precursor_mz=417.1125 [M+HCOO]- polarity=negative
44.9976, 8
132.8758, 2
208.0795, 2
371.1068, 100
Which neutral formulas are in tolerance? C19H20N2O4S (-0.2 ppm), C17H22F2N2OS2 (+0.4 ppm), C11H22ClFN6O3S (-1.0 ppm), C14H27Cl2N2O3P (+1.8 ppm); 68 CHNOPSFCl formulas within 5 ppm
MolecularFormula: C19H20N2O4S
For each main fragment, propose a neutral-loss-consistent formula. 371.1068 C19H19N2O4S-, 44.9976 CHO2-
SMILES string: CN(C)C(=O)c1cc2c(s1)CCC(C(=O)Nc1ccc3c(c1)OCO3)C2
Molecule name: N5-(2H-1,3-BENZODIOXOL-5-YL)-N2,N2-DIMETHYL-4,5,6,7-TETRAHYDRO-1-BENZOTHIOPHENE-2,5-DICARBOXAMIDE
Instrument: Orbitrap ID-X
CE: 20% (normalized)
